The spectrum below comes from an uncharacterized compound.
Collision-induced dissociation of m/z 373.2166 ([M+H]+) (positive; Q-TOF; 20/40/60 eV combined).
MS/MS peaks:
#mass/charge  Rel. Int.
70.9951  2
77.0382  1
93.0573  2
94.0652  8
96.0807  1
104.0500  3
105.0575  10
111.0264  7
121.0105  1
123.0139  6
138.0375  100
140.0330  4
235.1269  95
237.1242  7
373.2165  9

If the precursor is [M+H]+, then M = 373.2166 - 1.0073 = 372.2093 Da.
Neutral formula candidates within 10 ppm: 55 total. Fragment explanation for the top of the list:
C19H28N6S -0.8 ppm, 96%
C18H32N2O4S +2.8 ppm, 98%
C18H33ClN4S -5.7 ppm, 96%
Tie-break: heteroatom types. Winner C19H28N6S (-0.8 ppm, RDBE 9); runner-up C18H32N2O4S needs more element kinds.
Fragment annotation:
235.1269 C13H19N2S+, loss of C6H10N4
138.0375 C7H8NS+, loss of C12H21N5
123.0139 C6H5NS+, loss of C13H24N5
94.0652 C6H8N+, loss of C13H21N5S
Matched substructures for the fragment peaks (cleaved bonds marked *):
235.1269 *C1CCCN(Cc2cnc(C3CC3)s2)CC1
138.0375 *Cc1cnc(C2CC2)s1
123.0139 *c1cnc(C2CC2)s1
94.0652 *C1CCCN(*)CC1
Compound: CN(Cc1nccc(N)n1)C1CCCN(Cc2cnc(C3CC3)s2)CC1; Formula: C19H28N6S
